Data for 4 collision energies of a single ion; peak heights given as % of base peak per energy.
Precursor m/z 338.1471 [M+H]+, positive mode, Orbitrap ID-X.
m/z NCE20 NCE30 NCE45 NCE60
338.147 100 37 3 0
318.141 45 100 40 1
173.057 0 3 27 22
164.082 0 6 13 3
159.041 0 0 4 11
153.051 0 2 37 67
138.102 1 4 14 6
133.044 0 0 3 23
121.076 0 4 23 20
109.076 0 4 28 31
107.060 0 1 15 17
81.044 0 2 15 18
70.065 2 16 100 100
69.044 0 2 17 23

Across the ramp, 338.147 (C17H19F3N3O+) is the base peak at the low end and 70.065 (C4H8N+) at the high end.
Which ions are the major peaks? 318.141 C17H18F2N3O+; 173.057 C9H8F3+; 164.082 C8H10N3O+; 159.041 C8H6F3+; 153.051 C9H7F2+; 138.102 C7H12N3+; 133.044 C9H6F+; 121.076 C7H9N2+
Formula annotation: C17H18F3N3O
Proposed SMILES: O=C(CCc1ccc(C(F)(F)F)cc1)N1CC(Cn2ccnc2)C1
